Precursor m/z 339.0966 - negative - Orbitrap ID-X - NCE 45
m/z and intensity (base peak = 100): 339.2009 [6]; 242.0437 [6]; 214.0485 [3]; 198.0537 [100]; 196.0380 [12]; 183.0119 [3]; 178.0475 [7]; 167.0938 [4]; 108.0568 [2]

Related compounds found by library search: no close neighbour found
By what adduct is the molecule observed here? [M-H]-
Molecular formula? C16H15F3N2O3
Please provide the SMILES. Cn1c(C(=O)N2CCC(C(=O)O)C2)cc2cc(C(F)(F)F)ccc21
